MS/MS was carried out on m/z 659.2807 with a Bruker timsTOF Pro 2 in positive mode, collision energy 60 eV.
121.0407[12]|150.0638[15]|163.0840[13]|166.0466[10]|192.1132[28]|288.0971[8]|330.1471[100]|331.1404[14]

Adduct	[2M+H]+
Formula	C17H19N3O4
Precursor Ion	C34H39N6O8+
Fragments	288.0971 C14H14N3O4+, 192.1132 C10H14N3O+, 121.0407 C6H5N2O+
Smiles	N(c1ccc(C(=O)N2CCc3occc3C2C(=O)O)cn1)C(C)C
